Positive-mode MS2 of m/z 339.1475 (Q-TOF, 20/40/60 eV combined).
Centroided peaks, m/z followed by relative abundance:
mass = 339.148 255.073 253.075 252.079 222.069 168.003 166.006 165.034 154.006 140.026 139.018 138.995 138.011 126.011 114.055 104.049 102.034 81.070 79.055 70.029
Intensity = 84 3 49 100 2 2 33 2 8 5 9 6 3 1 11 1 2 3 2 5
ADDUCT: [M+H]+
FORMULA: C17H23ClN2O3
SMILES: O=C(c1ccc(NCCC2CCCO2)cc1Cl)N1CCOCC1
NAME: 3-chloro-4-(morpholine-4-carbonyl)-N-[2-(oxolan-2-yl)ethyl]aniline
